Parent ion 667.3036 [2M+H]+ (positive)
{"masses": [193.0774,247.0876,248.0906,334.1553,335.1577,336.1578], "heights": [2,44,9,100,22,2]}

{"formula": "C20H19N3O2", "fragments": "334.1553 C20H20N3O2+; 247.0876 C16H11N2O+", "name": "4-[3-(5-phenyl-1H-pyrazol-1-yl)benzoyl]morpholine", "smiles": "O=C(c1cccc(-n2nccc2-c2ccccc2)c1)N1CCOCC1", "instrument": "Bruker timsTOF Pro 2", "collision_energy": "stepped 20/40/60 eV", "ccs": "249.9"}
